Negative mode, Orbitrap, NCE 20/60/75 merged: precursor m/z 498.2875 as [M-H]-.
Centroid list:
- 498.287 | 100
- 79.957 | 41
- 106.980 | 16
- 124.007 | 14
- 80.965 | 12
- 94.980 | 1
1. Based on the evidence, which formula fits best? C26H45NO6S
2. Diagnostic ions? 124.007 = taurine; 79.957 = SO3 radical anion
3. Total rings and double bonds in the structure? 5
4. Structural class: Bile acids, alcohols and derivatives
5. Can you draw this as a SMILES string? CC(CCC(=O)NCCS(=O)(=O)O)C1CCC2C3C(O)CC4CC(O)CCC4(C)C3CCC12C
